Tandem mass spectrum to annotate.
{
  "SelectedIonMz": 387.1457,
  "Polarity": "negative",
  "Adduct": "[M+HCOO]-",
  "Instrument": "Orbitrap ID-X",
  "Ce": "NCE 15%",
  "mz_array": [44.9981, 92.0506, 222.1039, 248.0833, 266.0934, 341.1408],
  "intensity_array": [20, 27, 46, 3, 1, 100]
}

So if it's [M+HCOO]-, the molecule itself is 387.1457 - 44.9982 = 342.1475 Da.
Taking C21H18N4O from the 27 candidates at 5 ppm (-1.6 ppm error, RDBE 15).
Fragment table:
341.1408 C21H17N4O-, loss of formic acid from the adduct (CH2O2)
222.1039 C14H12N3-, loss of C8H7NO3
92.0506 C6H6N-, loss of C16H13N3O3
Likely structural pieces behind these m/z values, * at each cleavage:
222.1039 *Nc1cccc(-c2cn3ccc(C)cc3n2)c1
92.0506 *Nc1ccccc1
It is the C21H18N4O compound drawn as Cc1ccn2cc(-c3cccc(NC(=O)Nc4ccccc4)c3)nc2c1.
